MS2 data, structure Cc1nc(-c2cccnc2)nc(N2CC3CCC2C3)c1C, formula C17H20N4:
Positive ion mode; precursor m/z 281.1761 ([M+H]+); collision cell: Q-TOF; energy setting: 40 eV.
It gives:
strong (>30%): 201.1139 [C11H13N4+] 213.1140 [C12H13N4+] 281.1764 [C17H21N4+]
medium (5-30%): 79.0545 [C6H7+] 81.0701 [C6H9+] 184.0877 [C11H10N3+] 185.0949 [C11H11N3+]
weak (<5%): 97.0761 105.0450 [C6H5N2+] 174.1028 [C10H12N3+] 186.1006 225.1139 [C13H13N4+]
